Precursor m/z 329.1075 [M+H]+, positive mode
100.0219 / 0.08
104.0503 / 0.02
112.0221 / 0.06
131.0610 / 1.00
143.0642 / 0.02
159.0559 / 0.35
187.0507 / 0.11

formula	C16H16N4O2S
precursor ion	C16H17N4O2S+
smiles	Cc1csc(CN(C)C(=O)Cn2c(=O)cnc3ccccc32)n1
instrument	Bruker timsTOF Pro 2
collision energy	40 eV
ccs	170.8
